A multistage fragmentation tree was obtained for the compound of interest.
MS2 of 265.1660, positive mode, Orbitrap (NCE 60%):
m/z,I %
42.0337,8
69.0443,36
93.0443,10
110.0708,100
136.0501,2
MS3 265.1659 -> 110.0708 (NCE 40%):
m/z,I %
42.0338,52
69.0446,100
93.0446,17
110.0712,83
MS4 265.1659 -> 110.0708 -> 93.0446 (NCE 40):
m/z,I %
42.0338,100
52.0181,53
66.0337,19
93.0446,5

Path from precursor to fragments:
C13H21N4O2+ -(C8H13NO2)-> C5H8N3+ -(H3N)-> C5H5N2+
ADDUCT	[M+H]+
FORMULA	C13H20N4O2
SMILES	Cc1nccc(NC(=O)NC(C)C2CCOCC2)n1
